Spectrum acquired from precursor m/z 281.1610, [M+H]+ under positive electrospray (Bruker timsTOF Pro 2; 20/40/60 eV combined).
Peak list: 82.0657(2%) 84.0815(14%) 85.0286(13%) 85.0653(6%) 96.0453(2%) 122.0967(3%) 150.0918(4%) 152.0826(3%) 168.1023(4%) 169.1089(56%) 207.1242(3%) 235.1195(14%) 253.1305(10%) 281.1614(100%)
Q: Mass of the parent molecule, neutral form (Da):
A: 280.1535
Q: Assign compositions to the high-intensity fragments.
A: 235.1195 C11H15N4O2+, 169.1089 C7H13N4O+, 84.0815 C5H10N+
Q: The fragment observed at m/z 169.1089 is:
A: C7H13N4O+
Q: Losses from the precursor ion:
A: C2H6O (ethanol) to 235.1195
Q: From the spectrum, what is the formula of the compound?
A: C13H20N4O3
Q: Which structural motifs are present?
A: amide, piperidine
Q: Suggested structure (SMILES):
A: CCOC1CC1C(=O)N1CCC(n2cn[nH]c2=O)CC1
